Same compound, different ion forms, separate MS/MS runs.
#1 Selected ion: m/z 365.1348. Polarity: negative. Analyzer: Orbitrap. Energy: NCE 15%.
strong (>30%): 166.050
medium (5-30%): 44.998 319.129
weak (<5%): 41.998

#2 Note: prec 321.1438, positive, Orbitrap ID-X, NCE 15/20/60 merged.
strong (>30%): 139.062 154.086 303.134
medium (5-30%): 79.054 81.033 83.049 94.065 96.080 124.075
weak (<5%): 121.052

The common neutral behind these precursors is 320.1366 from 365.1348 as [M+HCOO]-; 320.1365 from 321.1438 as [M+H]+.
formula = C16H20N2O5
fragments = from the [M+H]+ precursor, 303.134 C16H19N2O4+; 154.086 C8H12NO2+; 139.062 C7H9NO2+; 124.075 C7H10NO+; 79.054 C6H7+
smiles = COc1cccc(NC(=O)NCC(C)(O)c2ccco2)c1OC
